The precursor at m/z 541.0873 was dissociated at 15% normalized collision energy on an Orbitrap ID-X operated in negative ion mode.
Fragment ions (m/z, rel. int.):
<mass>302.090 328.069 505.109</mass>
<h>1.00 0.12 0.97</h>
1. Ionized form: [M+Cl]-
2. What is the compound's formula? C24H16F6N4O2
3. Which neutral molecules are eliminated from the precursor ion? ClH (hydrogen chloride) to 505.109
4. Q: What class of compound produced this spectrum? Stilbenes
5. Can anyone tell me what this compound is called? Metaflumizone
6. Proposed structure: N#Cc1ccc(CC(=NNC(=O)Nc2ccc(OC(F)(F)F)cc2)c2cccc(C(F)(F)F)c2)cc1
